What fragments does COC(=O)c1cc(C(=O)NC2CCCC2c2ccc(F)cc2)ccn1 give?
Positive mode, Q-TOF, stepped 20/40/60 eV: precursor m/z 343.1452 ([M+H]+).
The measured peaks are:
Intense | 145.045 200.057 283.125 343.146
Moderate | 172.056 185.065 238.103 255.130
